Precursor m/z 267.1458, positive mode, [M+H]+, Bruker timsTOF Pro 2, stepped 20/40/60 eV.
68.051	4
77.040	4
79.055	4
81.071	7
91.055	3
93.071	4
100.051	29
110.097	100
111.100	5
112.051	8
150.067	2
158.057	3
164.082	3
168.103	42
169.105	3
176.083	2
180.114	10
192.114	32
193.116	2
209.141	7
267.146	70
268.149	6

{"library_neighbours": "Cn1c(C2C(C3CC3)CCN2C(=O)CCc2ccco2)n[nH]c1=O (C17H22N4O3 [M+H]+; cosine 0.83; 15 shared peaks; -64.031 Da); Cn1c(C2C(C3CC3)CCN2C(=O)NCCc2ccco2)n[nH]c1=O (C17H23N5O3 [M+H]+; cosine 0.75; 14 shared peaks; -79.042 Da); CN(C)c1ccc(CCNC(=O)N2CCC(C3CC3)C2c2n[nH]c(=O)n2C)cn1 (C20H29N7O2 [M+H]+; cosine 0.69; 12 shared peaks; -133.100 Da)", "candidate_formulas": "C12H18N4O3 (+2.4 ppm), C10H15FN8 (-6.9 ppm), C12H18F4N2 (-7.8 ppm); 11 CHNOPSFCl formulas within 10 ppm", "formula": "C12H18N4O3", "smiles": "n1(C)c(C2C(C3CC3)CCN2C(=O)CO)n[nH]c1=O"}
